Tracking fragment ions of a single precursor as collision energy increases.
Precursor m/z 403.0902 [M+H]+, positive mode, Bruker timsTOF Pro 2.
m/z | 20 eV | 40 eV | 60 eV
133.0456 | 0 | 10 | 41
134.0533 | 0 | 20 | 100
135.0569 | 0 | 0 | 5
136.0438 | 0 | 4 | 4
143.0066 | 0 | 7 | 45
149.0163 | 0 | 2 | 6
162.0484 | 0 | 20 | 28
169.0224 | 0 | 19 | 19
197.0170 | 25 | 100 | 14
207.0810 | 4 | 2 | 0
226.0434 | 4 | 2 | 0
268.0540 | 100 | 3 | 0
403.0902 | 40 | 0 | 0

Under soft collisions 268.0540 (C13H12ClFNO2+) leads; under hard collisions 134.0533 (C9H7F+) leads.
Major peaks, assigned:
268.0540 C13H12ClFNO2+, 134.0533 C9H7F+, 133.0456 C9H6F+
Which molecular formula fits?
C17H20ClFN2O4S
Resolved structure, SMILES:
O=C(CCNC(=O)C1CC1c1c(F)cccc1Cl)NC1CCS(=O)(=O)C1
